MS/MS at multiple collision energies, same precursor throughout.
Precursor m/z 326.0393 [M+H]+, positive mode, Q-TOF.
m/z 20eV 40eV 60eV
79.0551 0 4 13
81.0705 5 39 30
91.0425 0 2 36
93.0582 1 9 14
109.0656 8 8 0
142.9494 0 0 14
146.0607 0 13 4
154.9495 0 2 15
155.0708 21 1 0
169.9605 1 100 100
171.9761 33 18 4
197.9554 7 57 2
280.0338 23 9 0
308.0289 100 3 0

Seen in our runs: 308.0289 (C14H15BrNO2+) tops the low-energy scan, 169.9605 (C6H5BrN+) tops the high-energy scan.
Question: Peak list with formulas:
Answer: 308.0289 C14H15BrNO2+; 280.0338 C13H15BrNO+; 197.9554 C7H5BrNO+; 171.9761 C6H7BrN+; 169.9605 C6H5BrN+; 155.0708 C8H11O3+; 154.9495 C6H4Br+; 146.0607 C9H8NO+
Question: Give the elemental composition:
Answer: C14H16BrNO3
Question: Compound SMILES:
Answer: O=C(O)C1CCCCC1C(=O)Nc1ccc(Br)cc1
